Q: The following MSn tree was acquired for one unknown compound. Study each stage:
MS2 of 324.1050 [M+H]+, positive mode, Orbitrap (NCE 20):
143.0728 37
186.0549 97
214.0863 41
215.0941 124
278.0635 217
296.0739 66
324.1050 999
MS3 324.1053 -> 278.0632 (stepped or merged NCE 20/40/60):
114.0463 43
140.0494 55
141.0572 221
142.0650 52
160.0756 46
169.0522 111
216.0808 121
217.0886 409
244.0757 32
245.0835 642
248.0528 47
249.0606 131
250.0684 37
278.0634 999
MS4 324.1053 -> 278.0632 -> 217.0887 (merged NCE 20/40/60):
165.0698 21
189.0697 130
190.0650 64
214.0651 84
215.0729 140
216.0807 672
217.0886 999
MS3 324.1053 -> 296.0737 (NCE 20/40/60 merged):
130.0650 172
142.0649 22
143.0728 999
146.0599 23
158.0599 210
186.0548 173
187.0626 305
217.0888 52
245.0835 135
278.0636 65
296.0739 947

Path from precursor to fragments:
C19H18NO2S+ -(C2H6O)-> C17H12NOS+
C19H18NO2S+ -(C2H4)-> C17H14NO2S+
FORMULA	C19H17NO2S
SMILES	n1c(CSc2ccccc2)c(C(=O)OCC)cc2ccccc12
